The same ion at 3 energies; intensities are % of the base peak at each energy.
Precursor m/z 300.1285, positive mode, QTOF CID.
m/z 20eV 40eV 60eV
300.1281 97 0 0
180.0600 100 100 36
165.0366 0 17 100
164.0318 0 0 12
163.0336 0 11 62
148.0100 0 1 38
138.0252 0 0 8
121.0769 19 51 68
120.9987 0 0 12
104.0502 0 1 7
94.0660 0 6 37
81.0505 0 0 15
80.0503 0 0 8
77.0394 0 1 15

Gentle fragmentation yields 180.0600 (C8H10N3S+) as the main ion, while stronger fragmentation makes 165.0366 (C7H7N3S+) the main ion.
{"adduct": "[M+H]+", "fragments": "180.0600 C8H10N3S+, 165.0366 C7H7N3S+, 163.0336 C8H7N2S+, 148.0100 C7H4N2S+, 121.0769 C7H9N2+, 94.0660 C6H8N+", "formula": "C15H17N5S", "smiles": "CCc1cc2c(NC3CCCc4cn[nH]c43)ncnc2s1"}
